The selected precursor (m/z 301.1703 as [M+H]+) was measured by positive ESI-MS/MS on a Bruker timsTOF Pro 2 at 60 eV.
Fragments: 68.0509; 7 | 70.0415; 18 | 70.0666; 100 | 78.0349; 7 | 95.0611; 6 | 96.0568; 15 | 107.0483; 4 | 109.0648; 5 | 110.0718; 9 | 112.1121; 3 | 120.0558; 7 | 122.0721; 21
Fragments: 122.0721 C6H8N3+; 70.0666 C4H8N+; 70.0415 C2H4N3+
Formula: C13H24N4O2S
Smiles: CCCS(=O)(=O)N1CCCC1c1nncn1CC(C)C
